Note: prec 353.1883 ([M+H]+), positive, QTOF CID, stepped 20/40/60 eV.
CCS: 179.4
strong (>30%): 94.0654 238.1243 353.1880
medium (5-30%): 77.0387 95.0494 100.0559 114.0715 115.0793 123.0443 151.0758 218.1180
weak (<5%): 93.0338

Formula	C18H25FN2O4
Smiles	COc1ccccc1OCCN1CC(F)CC1C(=O)N1CCOCC1
